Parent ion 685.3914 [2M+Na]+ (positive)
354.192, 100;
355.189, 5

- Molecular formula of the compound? C17H25N5O2
- Instrument: Bruker timsTOF Pro 2
- CE: 60 eV
- Collision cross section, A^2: 263.6
